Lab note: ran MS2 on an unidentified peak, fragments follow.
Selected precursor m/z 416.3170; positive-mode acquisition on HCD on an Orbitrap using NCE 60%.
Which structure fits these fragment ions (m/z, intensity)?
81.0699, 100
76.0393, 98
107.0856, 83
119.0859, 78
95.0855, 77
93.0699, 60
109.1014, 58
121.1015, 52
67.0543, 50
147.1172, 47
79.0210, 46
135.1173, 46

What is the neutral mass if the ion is [M+H-H2O]+? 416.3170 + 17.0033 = 433.3203 Da.
Formula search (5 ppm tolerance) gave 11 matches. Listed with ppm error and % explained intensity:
C19H43N7O2S +0.9 ppm, 82%
C26H43NO4 +2.5 ppm, 94%
C20H44N5O3P +4.9 ppm, 94%
Coverage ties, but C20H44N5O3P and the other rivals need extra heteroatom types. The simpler C26H43NO4 is right (+2.5 ppm; RDBE 6).
Fragment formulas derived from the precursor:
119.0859 C9H11+, loss of C17H31NO3
107.0856 C8H11+, loss of C18H31NO3
95.0855 C7H11+, loss of C19H31NO3
81.0699 C6H9+, loss of C20H33NO3
76.0393 C2H6NO2+, loss of C24H36O
Structural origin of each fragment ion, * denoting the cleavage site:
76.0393 *NCC(=O)O
NPClassifier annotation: Terpenoids / Steroids / Cholane steroids
The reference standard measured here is Glycolithocholic acid, C26H43NO4, CC(CCC(=O)NCC(=O)O)C1CCC2C3CCC4CC(O)CCC4(C)C3CCC12C.
Note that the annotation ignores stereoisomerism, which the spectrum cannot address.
